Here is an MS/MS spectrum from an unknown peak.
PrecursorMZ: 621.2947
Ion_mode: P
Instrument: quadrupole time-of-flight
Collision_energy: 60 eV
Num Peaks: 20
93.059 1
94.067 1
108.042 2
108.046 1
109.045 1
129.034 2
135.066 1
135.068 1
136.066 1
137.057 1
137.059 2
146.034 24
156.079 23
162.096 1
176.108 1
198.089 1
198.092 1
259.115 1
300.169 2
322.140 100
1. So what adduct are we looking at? [2M+Na]+
2. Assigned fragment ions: 322.140 C18H21NNaO3+, 156.079 C9H11NNa+, 146.034 C7H7NaO2+
3. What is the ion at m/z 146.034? C7H7NaO2+
4. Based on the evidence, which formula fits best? C18H21NO3
5. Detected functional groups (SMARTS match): amide, methoxy, benzene ring
6. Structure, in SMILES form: COc1ccc(OCC(=O)N(c2ccccc2)C(C)C)cc1
